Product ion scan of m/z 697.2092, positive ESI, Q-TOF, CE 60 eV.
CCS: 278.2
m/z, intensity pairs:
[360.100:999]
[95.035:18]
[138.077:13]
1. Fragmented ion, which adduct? [2M+Na]+
2. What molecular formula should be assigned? C15H19N3O4S
3. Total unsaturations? 8
